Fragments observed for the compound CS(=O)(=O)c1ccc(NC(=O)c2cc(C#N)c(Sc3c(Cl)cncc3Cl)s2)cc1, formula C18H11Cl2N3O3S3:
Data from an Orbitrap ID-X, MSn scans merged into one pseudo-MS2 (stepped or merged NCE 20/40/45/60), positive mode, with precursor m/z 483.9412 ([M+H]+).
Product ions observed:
Intense, >30%: 312.906 [C11H3Cl2N2OS2+],249.942,138.955 [C5HNS2+] | Moderate, 5-30%: 240.939,214.974 [C10H3N2S2+],213.966,205.970,171.001
